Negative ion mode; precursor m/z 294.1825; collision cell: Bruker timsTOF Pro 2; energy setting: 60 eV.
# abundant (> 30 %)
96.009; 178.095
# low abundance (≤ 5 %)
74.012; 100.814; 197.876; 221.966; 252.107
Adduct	[M-H]-
Neutral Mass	295.1896
Candidate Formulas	C15H25N3O3 (+0.6 ppm), C15H25F4N (-8.6 ppm), C11H21N9O (+9.7 ppm); 14 CHNOPSFCl formulas within 10 ppm
Formula	C15H25N3O3
Fragments	96.009 C4H2NO2-
Smiles	Cc1noc(C)c1NC(=O)N(CC(C)O)C1CCCCC1
Name	1-cyclohexyl-3-(3,5-dimethyl-1,2-oxazol-4-yl)-1-(2-hydroxypropyl)urea
